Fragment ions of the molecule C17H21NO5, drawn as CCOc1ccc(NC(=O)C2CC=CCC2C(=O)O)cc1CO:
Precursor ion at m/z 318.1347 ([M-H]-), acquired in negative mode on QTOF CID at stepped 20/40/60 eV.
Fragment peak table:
TALL (30-100%): 137.048 [C7H7NO2-] 151.040 [C8H7O3-] 162.019 [C8H4NO3-] 164.035 [C8H6NO3-] 245.106 [C14H15NO3-] 300.124 [C17H18NO4-] 318.135 [C17H20NO5-]. MEDIUM (5-30%): 91.042 106.029 [C6H4NO-] 107.050 [C7H7O-] 133.029 [C8H5O2-] 134.025 [C7H4NO2-] 135.032 [C7H5NO2-] 242.082 [C14H12NO3-] 272.092 [C15H14NO4-] 274.145 [C16H20NO3-].
